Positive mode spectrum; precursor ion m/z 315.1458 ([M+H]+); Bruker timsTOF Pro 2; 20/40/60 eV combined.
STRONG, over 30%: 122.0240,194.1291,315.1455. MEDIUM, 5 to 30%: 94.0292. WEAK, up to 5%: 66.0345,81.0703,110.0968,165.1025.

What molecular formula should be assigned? C16H18N4O3
Note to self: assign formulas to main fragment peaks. 194.1291 C10H16N3O+; 122.0240 C6H4NO2+; 94.0292 C5H4NO+
Compound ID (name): 5-[(3aR,6aR)-3a-(3-methyl-1,2,4-oxadiazol-5-yl)-octahydrocyclopenta[c]pyrrole-2-carbonyl]pyridin-2-ol
Candidate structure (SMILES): Cc1noc(C23CCCC2CN(C(=O)c2ccc(O)nc2)C3)n1
